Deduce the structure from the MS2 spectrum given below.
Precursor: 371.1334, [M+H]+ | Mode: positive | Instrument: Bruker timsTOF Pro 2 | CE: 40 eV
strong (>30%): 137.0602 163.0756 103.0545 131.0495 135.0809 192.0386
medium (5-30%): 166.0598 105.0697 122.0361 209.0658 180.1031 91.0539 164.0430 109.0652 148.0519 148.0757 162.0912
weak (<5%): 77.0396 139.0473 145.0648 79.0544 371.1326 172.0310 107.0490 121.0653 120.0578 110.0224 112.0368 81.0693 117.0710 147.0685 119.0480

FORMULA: C16H17F3N4O3
SMILES: COc1cccc2c1OCC(NC(=O)Nc1cnn(CC(F)(F)F)c1)C2
NAME: 1-(8-methoxy-3,4-dihydro-2H-1-benzopyran-3-yl)-3-[1-(2,2,2-trifluoroethyl)-1H-pyrazol-4-yl]urea
